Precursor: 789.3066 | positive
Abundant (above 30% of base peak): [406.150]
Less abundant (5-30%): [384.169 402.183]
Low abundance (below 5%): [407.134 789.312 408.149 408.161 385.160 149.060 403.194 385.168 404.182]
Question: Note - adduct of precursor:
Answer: [2M+Na]+
Question: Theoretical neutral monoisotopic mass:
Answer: 383.1594
Question: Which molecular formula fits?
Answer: C19H21N5O4
Question: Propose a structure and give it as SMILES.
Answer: CCOc1ccc(C(=O)N2CCOCC2c2noc(-c3cnn(C)c3)n2)cc1
Question: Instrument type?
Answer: Bruker timsTOF Pro 2
Question: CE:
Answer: 20 eV
Question: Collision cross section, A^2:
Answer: 285.4
